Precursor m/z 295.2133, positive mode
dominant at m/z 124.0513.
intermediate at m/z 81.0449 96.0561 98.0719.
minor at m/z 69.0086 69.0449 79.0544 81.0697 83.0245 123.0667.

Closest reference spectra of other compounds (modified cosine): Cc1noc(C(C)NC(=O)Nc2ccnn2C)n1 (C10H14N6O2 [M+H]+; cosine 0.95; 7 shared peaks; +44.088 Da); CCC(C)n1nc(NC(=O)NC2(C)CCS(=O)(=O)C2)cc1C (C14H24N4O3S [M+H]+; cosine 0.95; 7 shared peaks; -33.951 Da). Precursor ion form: [M+H]+. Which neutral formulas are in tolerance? C8H26N10S (-0.8 ppm), C15H26N4O2 (+1.5 ppm), C10H27ClN8 (+4.4 ppm), C14H31ClN2O2 (-4.7 ppm); 10 CHNOPSFCl formulas within 10 ppm. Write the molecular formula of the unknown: C15H26N4O2. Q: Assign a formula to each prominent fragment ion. 124.0513 C5H6N3O+; 98.0719 C4H8N3+; 96.0561 C4H6N3+; 81.0449 C4H5N2+. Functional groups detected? urea; pyrazole. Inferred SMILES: CCC(C)n1nc(NC(=O)NC2(C)CCOCC2)cc1C. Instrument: Bruker timsTOF Pro 2. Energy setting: 60 eV. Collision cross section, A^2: 177.1.
